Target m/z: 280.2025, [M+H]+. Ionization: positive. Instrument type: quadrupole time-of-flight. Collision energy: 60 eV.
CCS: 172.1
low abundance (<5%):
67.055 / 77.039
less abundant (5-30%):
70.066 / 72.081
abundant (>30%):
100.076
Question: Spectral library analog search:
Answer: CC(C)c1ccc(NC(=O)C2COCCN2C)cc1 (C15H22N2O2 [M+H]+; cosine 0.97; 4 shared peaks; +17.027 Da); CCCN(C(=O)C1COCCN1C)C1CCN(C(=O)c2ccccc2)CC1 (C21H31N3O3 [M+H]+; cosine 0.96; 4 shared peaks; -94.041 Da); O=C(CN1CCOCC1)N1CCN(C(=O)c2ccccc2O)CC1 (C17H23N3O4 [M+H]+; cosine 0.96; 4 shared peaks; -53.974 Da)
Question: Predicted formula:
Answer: C15H25N3O2
Question: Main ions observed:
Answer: 100.076 C5H10NO+; 72.081 C4H10N+; 70.066 C4H8N+
Question: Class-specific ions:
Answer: 100.076 = methylene-morpholinium
Question: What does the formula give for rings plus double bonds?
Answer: 5
Question: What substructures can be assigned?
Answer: tertiary amine, morpholine
Question: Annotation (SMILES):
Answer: CC(C)c1nnc(CN2CCOCC2CC2CCC2)o1
